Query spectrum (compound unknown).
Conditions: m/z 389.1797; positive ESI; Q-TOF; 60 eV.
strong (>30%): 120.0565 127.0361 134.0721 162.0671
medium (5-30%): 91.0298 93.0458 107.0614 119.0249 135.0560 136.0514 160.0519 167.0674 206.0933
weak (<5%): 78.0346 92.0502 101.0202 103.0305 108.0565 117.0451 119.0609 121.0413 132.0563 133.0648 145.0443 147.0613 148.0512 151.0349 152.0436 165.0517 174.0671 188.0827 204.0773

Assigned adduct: [M+H]+. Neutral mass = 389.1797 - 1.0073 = 388.1724 Da.
Even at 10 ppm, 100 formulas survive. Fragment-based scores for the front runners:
C17H23F3N4O3 +0.5 ppm, 100%
C15H20N10O3 +1.1 ppm, 100%
C13H22F2N10S +1.7 ppm, 100%
C12H21FN10O4 -1.8 ppm, 100%
C20H22F2N4O2 +3.5 ppm, 100%
Equal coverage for C20H22F2N4O2 and C15H20N10O3 in the MS/MS; the formula we report is C20H22F2N4O2 (+3.5 ppm, RDBE 11).
Explained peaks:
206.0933 C10H12N3O2+, loss of C10H11F2N
167.0674 C10H9F2+, loss of C10H14N4O2
127.0361 C7H5F2+, loss of C13H18N4O2
119.0609 C7H7N2+, loss of C13H16F2N2O2
Fragment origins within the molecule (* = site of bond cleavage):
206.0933 *C(=O)Nc1cccnc1N1CCOCC1
167.0674 *CC(C*)Cc1ccc(F)cc1F
127.0361 *Cc1ccc(F)cc1F
So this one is 3-[(2,4-difluorophenyl)methyl]-N-[2-(morpholin-4-yl)pyridin-3-yl]azetidine-1-carboxamide, C20H22F2N4O2, with SMILES C1C(Cc2ccc(F)cc2F)CN1C(=O)Nc1cccnc1N1CCOCC1.
